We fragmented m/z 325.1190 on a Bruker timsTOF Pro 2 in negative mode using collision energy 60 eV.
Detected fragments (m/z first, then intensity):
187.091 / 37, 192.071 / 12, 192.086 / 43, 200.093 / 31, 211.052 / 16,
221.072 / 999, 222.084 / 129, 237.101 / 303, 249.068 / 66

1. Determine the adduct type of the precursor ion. [M-H]-
2. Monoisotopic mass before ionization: 326.1267
3. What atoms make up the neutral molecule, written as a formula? C18H18N2O4
4. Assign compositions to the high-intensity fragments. 222.084 C14H10N2O-, 187.091 C11H11N2O-
5. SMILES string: COC(=O)c1ccc(Cc2nc3ccc(C(C)C)cc3c(=O)[nH]2)o1
6. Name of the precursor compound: methyl 5-{[4-oxo-6-(propan-2-yl)-3,4-dihydroquinazolin-2-yl]methyl}furan-2-carboxylate
